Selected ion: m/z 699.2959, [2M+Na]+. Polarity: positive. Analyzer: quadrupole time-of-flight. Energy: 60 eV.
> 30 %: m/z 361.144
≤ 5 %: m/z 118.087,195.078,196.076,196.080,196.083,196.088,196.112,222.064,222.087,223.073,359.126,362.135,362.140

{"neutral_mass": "338.1543", "formula": "C19H19FN4O", "fragments": "361.144 C19H19FN4NaO+", "smiles": "Cn1cc(-c2ccccc2)c(NC(=O)NCCc2cccc(F)c2)n1"}
